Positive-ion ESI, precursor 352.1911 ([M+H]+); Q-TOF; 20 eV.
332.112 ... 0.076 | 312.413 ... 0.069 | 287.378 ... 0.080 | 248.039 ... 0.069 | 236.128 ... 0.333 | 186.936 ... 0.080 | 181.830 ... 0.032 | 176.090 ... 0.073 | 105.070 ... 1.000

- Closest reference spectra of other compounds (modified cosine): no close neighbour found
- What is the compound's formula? C22H25NO3
- Proposed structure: Cc1ccc(CN(C(=O)C2COCCO2)C2CCc3ccccc32)cc1
- Molecule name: N-(2,3-dihydro-1H-inden-1-yl)-N-[(4-methylphenyl)methyl]-1,4-dioxane-2-carboxamide
